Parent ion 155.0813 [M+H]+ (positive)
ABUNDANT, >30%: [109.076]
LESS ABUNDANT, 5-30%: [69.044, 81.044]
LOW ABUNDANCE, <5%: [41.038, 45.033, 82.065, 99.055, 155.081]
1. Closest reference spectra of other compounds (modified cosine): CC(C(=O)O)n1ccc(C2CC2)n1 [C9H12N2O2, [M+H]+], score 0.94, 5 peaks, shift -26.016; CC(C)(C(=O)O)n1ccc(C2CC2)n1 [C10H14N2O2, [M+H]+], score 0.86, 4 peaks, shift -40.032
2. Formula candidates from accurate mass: C7H10N2O2 (-1.3 ppm)
3. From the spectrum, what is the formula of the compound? C7H10N2O2
4. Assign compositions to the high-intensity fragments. 109.076 C6H9N2+, 81.044 C4H5N2+, 69.044 C3H5N2+
5. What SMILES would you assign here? CCC(C(=O)O)n1cccn1
6. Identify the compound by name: 2-(1H-pyrazol-1-yl)butanoic acid
7. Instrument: Orbitrap ID-X
8. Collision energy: NCE 30
